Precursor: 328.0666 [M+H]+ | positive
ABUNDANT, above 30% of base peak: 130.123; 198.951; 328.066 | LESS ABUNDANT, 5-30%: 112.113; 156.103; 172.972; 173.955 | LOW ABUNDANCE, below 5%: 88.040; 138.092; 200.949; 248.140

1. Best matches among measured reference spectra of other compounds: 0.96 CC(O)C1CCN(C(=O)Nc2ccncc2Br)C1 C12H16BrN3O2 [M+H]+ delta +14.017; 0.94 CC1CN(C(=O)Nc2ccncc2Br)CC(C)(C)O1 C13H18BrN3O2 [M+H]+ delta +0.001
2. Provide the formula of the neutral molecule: C13H18BrN3O2
3. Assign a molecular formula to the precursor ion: C13H19BrN3O2+
4. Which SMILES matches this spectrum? O=C(Nc1ccncc1Br)N1CCCC(CO)CC1
5. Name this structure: N-(3-bromopyridin-4-yl)-4-(hydroxymethyl)azepane-1-carboxamide
6. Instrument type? Bruker timsTOF Pro 2
7. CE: 20 eV
8. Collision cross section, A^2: 168.9
